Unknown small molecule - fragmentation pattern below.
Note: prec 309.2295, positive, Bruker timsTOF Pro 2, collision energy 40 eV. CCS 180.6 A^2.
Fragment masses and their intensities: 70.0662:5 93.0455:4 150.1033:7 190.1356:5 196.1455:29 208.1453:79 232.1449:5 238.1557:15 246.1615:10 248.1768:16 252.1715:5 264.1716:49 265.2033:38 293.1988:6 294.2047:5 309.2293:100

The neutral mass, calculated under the [M+H]+ assumption, is 309.2295 - 1.0073 = 308.2222 Da.
Only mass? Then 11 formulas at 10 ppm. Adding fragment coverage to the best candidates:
C16H28N4O2 +3.2 ppm, 93%
C11H29ClN8 +6.0 ppm, 84%
C9H25FN10O +8.2 ppm, 67%
m/z 196.1455 cannot arise from C11H29ClN8, but from C16H28N4O2 it is readily C10H18N3O+.
In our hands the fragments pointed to C16H28N4O2: +3.2 ppm, RDBE 5.
Subformula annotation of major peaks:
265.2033 C14H25N4O+, loss of C2H4O
264.1716 C14H22N3O2+, loss of dimethylamine or ethylamine (C2H7N)
248.1768 C14H22N3O+, loss of C2H7NO
246.1615 C14H20N3O+, loss of C2H9NO
238.1557 C12H20N3O2+, loss of C4H9N
208.1453 C11H18N3O+, loss of C5H11NO
196.1455 C10H18N3O+, loss of C6H11NO
Substructure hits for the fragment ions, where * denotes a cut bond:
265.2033 *c1cc(N2CC(O)C(N(C)C)C2)nc(C(C)(C)C)n1
264.1716 *C1CN(c2cc(COC)nc(C(C)(C)C)n2)CC1O
248.1768 *C1CN(c2cc(COC)nc(C(C)(C)C)n2)CC1*
246.1615 *C1CN(c2cc(COC)nc(C(C)(C)C)n2)CC1*
Assigned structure COCc1cc(N2CC(O)C(N(C)C)C2)nc(C(C)(C)C)n1; molecular formula C16H28N4O2.
